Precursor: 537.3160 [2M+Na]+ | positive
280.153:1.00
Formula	C13H23NO4
Instrument	Bruker timsTOF Pro 2
Collision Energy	20/40/60 eV combined
Ccs	237.4
